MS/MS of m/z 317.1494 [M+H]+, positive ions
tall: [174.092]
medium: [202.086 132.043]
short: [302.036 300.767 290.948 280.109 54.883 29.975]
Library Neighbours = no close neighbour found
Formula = C17H20N2O4
Fragments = 202.086 C12H12NO2+; 174.092 C11H12NO+; 132.043 C8H6NO+
Smiles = O=C1Nc2ccccc2CC1CCC(=O)N1CCCC1C(=O)O
Instrument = Bruker timsTOF Pro 2
Collision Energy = 40 eV
Ccs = 171.9
